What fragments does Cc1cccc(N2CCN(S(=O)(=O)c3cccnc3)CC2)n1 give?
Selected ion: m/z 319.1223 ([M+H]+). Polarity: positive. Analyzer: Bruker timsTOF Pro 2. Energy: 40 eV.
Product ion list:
big peaks (> 30 %): [108.0689 [C6H8N2+] / 109.0765 [C6H9N2+] / 121.0767 [C7H9N2+]]
mid-size peaks (5–30 %): [92.0501 [C6H6N+] / 133.0768 [C8H9N2+] / 135.0923 [C8H11N2+] / 147.0924 [C9H11N2+] / 176.1191 [C10H14N3+]]
small peaks (≤ 5 %): [80.0506 [C5H6N+] / 81.0580 / 94.0656 [C6H8N+] / 174.1032 [C10H12N3+] / 175.1108 / 319.1232 [C15H19N4O2S+]]
